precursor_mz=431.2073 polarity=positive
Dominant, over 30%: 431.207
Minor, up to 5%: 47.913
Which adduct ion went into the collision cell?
[M+H]+
Formulas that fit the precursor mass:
C25H26N4O3 (-1.1 ppm), C22H32F2O4S (+2.5 ppm), C19H32Cl2N6O (-3.4 ppm), C22H33ClF2N2S (-4.8 ppm); 67 CHNOPSFCl formulas within 5 ppm
Predicted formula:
C25H26N4O3
Instrument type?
Orbitrap ID-X
Collision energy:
20% (normalized)
